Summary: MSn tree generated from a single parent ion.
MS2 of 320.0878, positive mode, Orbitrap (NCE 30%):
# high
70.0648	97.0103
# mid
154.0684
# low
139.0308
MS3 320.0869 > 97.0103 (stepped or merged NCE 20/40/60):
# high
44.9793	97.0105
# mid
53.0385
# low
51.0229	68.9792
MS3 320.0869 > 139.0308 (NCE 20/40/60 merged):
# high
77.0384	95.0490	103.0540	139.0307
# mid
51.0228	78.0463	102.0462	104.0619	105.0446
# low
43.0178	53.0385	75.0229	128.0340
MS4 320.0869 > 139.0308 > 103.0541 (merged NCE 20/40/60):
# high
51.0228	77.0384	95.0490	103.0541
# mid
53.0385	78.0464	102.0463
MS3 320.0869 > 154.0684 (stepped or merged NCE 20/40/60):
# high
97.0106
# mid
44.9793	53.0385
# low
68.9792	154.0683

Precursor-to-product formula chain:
C17H19ClNOS+ -(C12H14ClNO)-> C5H5S+
C17H19ClNOS+ -(C9H11NOS)-> C8H8Cl+ -(ClH)-> C8H7+
C17H19ClNOS+ -(C9H7ClO)-> C8H12NS+
{"adduct": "[M+H]+", "formula": "C17H18ClNOS", "smiles": "O=C(CCc1cccc(Cl)c1)N(Cc1ccsc1)C1CC1"}
